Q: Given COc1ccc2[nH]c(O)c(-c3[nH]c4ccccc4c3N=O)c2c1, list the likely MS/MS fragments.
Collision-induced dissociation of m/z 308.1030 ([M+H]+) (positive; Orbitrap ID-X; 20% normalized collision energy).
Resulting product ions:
strong (>30%): 260.0825 [C16H10N3O+] 308.1040 [C17H14N3O3+]
medium (5-30%): 290.0916 291.1009 [C17H13N3O2+]
